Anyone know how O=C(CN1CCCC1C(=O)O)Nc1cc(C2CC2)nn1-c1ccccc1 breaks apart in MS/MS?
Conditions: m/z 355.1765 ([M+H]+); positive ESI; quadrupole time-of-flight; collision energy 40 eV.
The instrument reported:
strong (>30%): 200.119 [C12H14N3+] 128.071 [C6H10NO2+] 100.076 [C5H10NO+]
medium (5-30%): 226.098 [C13H12N3O+]
weak (<5%): 212.119 [C13H14N3+] 159.087 133.077 106.066 [C7H8N+] 70.067 [C4H8N+]
Collision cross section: 184.5
